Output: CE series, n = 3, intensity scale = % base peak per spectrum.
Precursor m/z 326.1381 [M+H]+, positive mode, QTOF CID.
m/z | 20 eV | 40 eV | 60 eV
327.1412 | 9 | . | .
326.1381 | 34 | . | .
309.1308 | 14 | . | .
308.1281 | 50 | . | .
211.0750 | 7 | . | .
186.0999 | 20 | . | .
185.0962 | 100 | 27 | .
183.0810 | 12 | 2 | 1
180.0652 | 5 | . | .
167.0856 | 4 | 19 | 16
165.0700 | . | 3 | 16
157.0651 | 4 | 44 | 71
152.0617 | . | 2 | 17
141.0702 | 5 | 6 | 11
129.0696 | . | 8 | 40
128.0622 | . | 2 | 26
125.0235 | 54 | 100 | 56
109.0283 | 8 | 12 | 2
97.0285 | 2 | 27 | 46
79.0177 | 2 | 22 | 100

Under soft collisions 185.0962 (C13H13O+) leads; under hard collisions 79.0177 (C5H3O+) leads.
{"fragments": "308.1281 C19H18NO3+; 185.0962 C13H13O+; 183.0810 C13H11O+; 167.0856 C13H11+; 165.0700 C13H9+; 157.0651 C11H9O+; 152.0617 C12H8+; 141.0702 C11H9+", "formula": "C19H19NO4", "smiles": "O=C(O)c1ccc(CNC(=O)C2CC23CCCc2ccccc23)o1"}
